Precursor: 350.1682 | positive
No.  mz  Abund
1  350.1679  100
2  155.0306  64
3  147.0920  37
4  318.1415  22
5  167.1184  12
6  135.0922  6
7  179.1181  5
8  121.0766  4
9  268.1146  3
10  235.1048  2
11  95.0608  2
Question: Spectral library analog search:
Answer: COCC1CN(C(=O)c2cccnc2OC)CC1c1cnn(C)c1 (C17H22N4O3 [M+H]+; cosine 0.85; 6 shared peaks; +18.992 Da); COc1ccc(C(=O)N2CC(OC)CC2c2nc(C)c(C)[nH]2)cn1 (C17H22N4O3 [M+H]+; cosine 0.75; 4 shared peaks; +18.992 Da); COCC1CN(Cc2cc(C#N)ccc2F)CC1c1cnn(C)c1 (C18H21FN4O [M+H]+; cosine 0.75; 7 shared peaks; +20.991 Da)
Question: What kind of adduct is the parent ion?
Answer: [M+H]+
Question: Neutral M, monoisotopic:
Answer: 349.1602
Question: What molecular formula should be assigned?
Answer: C18H21F2N3O2
Question: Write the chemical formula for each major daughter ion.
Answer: 318.1415 C17H18F2N3O+, 167.1184 C9H15N2O+, 155.0306 C8H5F2O+, 147.0920 C9H11N2+, 135.0922 C8H11N2+
Question: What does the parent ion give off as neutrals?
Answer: CH4O (methanol) to 318.1415
Question: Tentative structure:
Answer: COCC1CN(C(=O)c2cc(C)c(F)cc2F)CC1c1cnn(C)c1
Question: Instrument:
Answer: Bruker timsTOF Pro 2
Question: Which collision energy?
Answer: 20 eV
Question: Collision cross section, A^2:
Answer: 183.6
